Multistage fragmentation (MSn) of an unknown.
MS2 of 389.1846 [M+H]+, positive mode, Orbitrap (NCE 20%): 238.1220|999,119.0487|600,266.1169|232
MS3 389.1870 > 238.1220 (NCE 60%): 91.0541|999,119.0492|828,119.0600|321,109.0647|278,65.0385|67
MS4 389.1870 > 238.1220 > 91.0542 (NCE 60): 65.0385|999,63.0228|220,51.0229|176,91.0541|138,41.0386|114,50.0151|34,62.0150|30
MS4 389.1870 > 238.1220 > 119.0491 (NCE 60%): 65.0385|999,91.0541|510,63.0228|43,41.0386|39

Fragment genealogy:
C24H25N2O3+ -(C8H9NO2)-> C16H16NO+ -(C9H9NO)-> C7H7+
C24H25N2O3+ -(C8H9NO2)-> C16H16NO+ -(C8H9N)-> C8H7O+
Q: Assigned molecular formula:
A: C24H24N2O3
Q: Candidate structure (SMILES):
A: COc1ccc(NC(=O)C(Cc2ccccc2)NC(=O)c2ccc(C)cc2)cc1
